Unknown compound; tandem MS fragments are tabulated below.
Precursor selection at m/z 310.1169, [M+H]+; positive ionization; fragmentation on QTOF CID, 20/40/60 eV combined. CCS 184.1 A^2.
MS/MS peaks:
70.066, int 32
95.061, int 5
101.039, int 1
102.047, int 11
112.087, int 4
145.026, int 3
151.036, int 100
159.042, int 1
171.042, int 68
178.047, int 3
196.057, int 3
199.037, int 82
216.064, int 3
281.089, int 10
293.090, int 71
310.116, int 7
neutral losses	H3N (ammonia) to 293.090
formula	C15H14F3N3O
smiles	NC1(c2noc(C=Cc3cccc(C(F)(F)F)c3)n2)CCC1
name	1-(5-{2-[3-(trifluoromethyl)phenyl]ethenyl}-1,2,4-oxadiazol-3-yl)cyclobutan-1-amine
